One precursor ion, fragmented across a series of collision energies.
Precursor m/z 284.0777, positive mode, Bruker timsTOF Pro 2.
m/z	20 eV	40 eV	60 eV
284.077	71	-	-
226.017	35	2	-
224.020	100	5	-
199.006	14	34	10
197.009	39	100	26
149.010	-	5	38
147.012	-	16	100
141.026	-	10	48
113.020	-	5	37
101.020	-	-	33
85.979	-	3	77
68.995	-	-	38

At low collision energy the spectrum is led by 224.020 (C7H6ClF3N3+); at high energy, 147.012 (C5H5ClFN2+) takes over.
adduct: [M+H]+
fragments: 224.020 C7H6ClF3N3+, 197.009 C6H5ClF3N2+, 147.012 C5H5ClFN2+, 141.026 C6H3F2N2+, 68.995 CF3+
formula: C10H13ClF3N3O
name: 2-[4-chloro-5-methyl-3-(trifluoromethyl)-1H-pyrazol-1-yl]-N-propylacetamide
smiles: CCCNC(=O)Cn1nc(C(F)(F)F)c(Cl)c1C
